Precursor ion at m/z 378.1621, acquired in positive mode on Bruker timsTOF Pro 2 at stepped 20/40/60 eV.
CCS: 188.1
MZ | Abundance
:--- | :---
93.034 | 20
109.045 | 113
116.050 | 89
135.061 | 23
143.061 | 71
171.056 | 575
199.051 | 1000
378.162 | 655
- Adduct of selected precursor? [M+H]+
- Calculate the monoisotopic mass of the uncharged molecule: 377.1540
- Based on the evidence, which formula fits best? C22H20FN3O2
- For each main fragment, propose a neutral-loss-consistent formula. 199.051 C11H7N2O2+; 109.045 C7H6F+
- Which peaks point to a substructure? 109.045 = fluorobenzyl
- Connectivity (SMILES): O=C(c1cccc(Oc2cnccn2)c1)N1CCCC1Cc1cccc(F)c1
